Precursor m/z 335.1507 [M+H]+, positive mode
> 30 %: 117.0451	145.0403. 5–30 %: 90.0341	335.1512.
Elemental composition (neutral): C19H18N4O2
What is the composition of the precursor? C19H19N4O2+
Determine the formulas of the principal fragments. 145.0403 C8H5N2O+, 117.0451 C7H5N2+, 90.0341 C6H4N+
Output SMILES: CN(C(=O)c1cccc2[nH]ncc12)C1CCN(c2ccccc2)C1=O
MS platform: Bruker timsTOF Pro 2
Which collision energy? stepped 20/40/60 eV
CCS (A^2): 181.8
